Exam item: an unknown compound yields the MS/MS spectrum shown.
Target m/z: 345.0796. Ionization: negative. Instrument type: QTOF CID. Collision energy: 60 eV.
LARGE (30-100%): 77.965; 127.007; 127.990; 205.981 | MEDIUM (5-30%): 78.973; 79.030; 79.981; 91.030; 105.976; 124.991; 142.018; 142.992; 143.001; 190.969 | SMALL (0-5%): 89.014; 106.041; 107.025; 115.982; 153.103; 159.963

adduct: [M-H]-
neutral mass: 346.0866
precursor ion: C13H18ClN4O3S-
fragments: 205.981 C5H5ClN3O2S-; 142.992 C4H3N2O2S-; 127.007 C5H4ClN2-; 124.991 C5H2ClN2-; 91.030 C5H3N2-; 79.981 H2NO2S-; 79.030 C4H3N2-; 77.965 NO2S-
formula: C13H19ClN4O3S
rdbe: 6
groups: lactam, aniline nitrogen, sulfonamide, pyridine, aryl chloride
smiles: CC(C)(C)N1CC(NS(=O)(=O)c2cc(Cl)cnc2N)CC1=O
